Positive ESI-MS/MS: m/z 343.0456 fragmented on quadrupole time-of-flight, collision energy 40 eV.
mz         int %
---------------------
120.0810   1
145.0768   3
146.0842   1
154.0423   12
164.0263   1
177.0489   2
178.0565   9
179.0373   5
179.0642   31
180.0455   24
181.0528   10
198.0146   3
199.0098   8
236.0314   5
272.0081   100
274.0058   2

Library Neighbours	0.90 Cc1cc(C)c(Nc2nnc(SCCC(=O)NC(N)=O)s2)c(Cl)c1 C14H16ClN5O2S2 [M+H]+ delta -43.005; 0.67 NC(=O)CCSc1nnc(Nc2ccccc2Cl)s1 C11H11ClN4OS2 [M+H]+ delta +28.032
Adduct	[M+H]+
Neutral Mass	342.0376
Candidate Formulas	C10H16ClN2O7P (-0.1 ppm), C13H15ClN4OS2 (+2.2 ppm), C11H11N4O7P (+5.2 ppm), C8H13F3O11 (-7.8 ppm), C21H10O3S (+9.5 ppm); 130 CHNOPSFCl formulas within 10 ppm
Formula	C13H15ClN4OS2
Groups	amide; aniline nitrogen; thioether; benzene ring; aryl chloride
Smiles	s1c(Nc2c(C)cc(C)cc2Cl)nnc1SCCC(N)=O
